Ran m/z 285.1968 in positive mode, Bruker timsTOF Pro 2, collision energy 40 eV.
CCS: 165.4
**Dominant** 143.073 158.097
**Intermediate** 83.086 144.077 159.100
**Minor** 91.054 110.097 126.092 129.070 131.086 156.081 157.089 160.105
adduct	[M+H]+
neutral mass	284.1889
formula	C18H24N2O
fragments	158.097 C11H12N+; 157.089 C11H11N+; 143.073 C10H9N+; 83.086 C6H11+
smiles	CCC1(C(=O)NCCc2c[nH]c3cccc(C)c23)CCC1
name	1-ethyl-N-[2-(4-methyl-1H-indol-3-yl)ethyl]cyclobutane-1-carboxamide
